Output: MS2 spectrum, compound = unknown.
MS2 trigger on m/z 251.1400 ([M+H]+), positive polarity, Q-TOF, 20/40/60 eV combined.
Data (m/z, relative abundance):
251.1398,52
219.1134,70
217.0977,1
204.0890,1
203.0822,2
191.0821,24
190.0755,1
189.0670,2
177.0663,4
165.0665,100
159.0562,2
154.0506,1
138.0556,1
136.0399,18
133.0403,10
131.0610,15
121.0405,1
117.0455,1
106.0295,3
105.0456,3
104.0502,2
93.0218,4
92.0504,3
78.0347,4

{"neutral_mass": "250.1317", "precursor_ion": "C13H19N2O3+", "fragments": "219.1134 C12H15N2O2+, 191.0821 C10H11N2O2+, 165.0665 C8H9N2O2+, 136.0399 C7H6NO2+, 133.0403 C7H5N2O+, 131.0610 C8H7N2+, 93.0218 C5H3NO+, 78.0347 C5H4N+", "neutral_losses": "CH4O (methanol) to 219.1134", "formula": "C13H18N2O3", "rdbe": "6", "groups": "ester; methoxy; aniline nitrogen; pyridine; piperidine", "name": "methyl 6-(4-methoxypiperidin-1-yl)pyridine-3-carboxylate", "smiles": "COC(=O)c1ccc(N2CCC(OC)CC2)nc1"}
